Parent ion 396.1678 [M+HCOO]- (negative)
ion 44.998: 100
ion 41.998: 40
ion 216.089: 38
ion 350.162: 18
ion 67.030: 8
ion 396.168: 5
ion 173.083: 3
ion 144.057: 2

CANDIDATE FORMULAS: C19H21N5O2 (+0.2 ppm), C14H22ClN9 (+2.6 ppm), C14H21F4N5O (+3.9 ppm), C18H25NO6 (+4.0 ppm); 20 CHNOPSFCl formulas within 5 ppm
FORMULA: C19H21N5O2
PRECURSOR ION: C20H22N5O4-
GROUPS: methoxy; urea; benzene ring; pyridine; imidazole
SMILES: COc1cccc(CCNC(=O)NCc2ccc(-n3ccnc3)nc2)c1
INSTRUMENT: Orbitrap ID-X, MSn scans merged into one pseudo-MS2
COLLISION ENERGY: stepped or merged NCE 15/20/40/60
